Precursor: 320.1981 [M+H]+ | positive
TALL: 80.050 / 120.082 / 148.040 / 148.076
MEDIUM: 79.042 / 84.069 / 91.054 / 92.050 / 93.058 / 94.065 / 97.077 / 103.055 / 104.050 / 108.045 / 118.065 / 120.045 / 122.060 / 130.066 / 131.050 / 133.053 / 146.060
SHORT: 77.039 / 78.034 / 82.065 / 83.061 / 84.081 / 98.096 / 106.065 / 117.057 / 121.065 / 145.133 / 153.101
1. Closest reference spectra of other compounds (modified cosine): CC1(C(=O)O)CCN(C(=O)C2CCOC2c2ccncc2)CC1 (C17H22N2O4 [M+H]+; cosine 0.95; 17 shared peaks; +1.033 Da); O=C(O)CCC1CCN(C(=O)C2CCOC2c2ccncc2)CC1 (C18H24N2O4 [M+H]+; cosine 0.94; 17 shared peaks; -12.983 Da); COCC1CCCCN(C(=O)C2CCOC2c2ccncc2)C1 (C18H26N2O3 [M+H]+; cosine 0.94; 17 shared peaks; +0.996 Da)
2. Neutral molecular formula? C17H25N3O3
3. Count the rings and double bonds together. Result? 7
4. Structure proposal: CC(O)CN1CCN(C(=O)C2CCOC2c2ccncc2)CC1
5. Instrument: Bruker timsTOF Pro 2
6. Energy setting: 60 eV
7. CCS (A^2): 180.5
